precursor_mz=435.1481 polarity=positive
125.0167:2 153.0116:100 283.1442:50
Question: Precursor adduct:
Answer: [M+H]+
Question: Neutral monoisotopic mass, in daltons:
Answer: 434.1413
Question: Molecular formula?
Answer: C23H22N4O3S
Question: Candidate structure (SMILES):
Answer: COc1ccc(C2=NN(C(=O)CSc3ncccn3)C(c3ccc(OC)cc3)C2)cc1
Question: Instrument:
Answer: Orbitrap ID-X
Question: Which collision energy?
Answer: NCE 20%
